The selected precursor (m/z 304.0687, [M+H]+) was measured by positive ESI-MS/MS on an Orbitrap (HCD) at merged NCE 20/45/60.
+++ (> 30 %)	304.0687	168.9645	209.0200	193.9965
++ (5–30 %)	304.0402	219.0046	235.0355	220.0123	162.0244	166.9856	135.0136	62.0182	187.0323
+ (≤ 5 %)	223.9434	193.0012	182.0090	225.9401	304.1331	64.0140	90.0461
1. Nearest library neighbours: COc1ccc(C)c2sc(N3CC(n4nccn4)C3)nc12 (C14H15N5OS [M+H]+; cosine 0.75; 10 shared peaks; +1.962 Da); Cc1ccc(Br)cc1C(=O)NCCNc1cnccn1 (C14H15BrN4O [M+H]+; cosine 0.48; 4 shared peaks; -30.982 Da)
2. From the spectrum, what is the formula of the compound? C13H13N5S2
3. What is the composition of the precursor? C13H14N5S2+
4. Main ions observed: 235.0355 C11H11N2S2+, 220.0123 C10H8N2S2+, 219.0046 C10H7N2S2+, 209.0200 C9H9N2S2+, 193.9965 C8H6N2S2+, 166.9856 C7H5NS2+, 162.0244 C8H6N2S+, 135.0136 C7H5NS+
5. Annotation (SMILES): CSc1cccc2sc(N3CC(n4nccn4)C3)nc12
